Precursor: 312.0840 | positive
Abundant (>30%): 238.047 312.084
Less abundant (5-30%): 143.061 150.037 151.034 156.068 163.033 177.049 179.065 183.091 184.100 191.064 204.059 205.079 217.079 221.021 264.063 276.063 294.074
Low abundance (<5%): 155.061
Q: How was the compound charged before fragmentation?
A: [M+H]+
Q: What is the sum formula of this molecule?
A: C13H17N3O2S2
Q: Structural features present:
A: alcohol, thioether, thiophene, pyrimidine
Q: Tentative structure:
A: Nc1nc(SCC(O)CO)nc2sc3c(c12)CCCC3
Q: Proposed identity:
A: 3-({3-amino-8-thia-4,6-diazatricyclo[7.4.0.0,2,7]trideca-1(9),2,4,6-tetraen-5-yl}sulfanyl)propane-1,2-diol
Q: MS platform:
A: Bruker timsTOF Pro 2
Q: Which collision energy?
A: 20/40/60 eV combined
Q: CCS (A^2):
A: 169.8
